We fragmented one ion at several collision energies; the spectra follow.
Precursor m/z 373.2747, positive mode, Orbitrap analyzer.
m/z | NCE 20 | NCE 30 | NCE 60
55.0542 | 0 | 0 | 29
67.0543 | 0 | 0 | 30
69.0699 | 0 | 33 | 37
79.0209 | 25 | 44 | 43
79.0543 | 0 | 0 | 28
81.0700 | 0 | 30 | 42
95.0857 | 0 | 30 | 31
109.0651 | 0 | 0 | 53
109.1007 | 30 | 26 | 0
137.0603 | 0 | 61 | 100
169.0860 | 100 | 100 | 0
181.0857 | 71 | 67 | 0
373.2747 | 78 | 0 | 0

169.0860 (C9H13O3+) rules the low-energy spectrum, and 137.0603 (C8H9O2+) rules the high-energy one.
{"adduct": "[M+H-H2O]+", "fragments": "181.0857 C10H13O3+, 169.0860 C9H13O3+, 137.0603 C8H9O2+, 109.1007 C8H13+, 109.0651 C7H9O+, 95.0857 C7H11+, 81.0700 C6H9+, 79.0543 C6H7+", "formula": "C24H38O4", "np_class": "Terpenoids / Meroterpenoids / Prenyl quinone meroterpenoids", "name": "antroquinonol", "smiles": "COC1=C(OC)C(O)C(CC=C(C)CCC=C(C)CCC=C(C)C)C(C)C1=O", "reported_from": "Taiwanofungus camphoratus"}
